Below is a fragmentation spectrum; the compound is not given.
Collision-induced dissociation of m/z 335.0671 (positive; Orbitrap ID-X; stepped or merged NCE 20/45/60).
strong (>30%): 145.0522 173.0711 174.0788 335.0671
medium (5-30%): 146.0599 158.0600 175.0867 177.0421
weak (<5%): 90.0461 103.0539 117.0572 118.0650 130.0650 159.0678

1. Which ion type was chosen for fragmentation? [M+H]+
2. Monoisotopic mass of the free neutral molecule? 334.0599
3. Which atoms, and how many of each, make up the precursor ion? C13H14F3N2O3S+
4. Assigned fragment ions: 175.0867 C10H11N2O+; 174.0788 C10H10N2O+; 173.0711 C10H9N2O+; 158.0600 C10H8NO+; 146.0599 C9H8NO+; 145.0522 C9H7NO+
5. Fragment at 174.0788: C10H10N2O+
6. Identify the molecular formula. C13H13F3N2O3S
7. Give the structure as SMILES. O=S(=O)(CCC(F)(F)F)NCc1cncc(-c2ccco2)c1
